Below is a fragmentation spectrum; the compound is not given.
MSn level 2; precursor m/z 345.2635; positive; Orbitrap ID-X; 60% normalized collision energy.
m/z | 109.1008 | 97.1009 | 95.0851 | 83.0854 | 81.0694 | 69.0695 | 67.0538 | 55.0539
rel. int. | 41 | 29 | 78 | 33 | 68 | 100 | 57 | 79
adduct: [M+H]+
formula: C19H36O5
name: bempedoic acid
smiles: CC(C)(CCCCCC(O)CCCCCC(C)(C)C(=O)O)C(=O)O
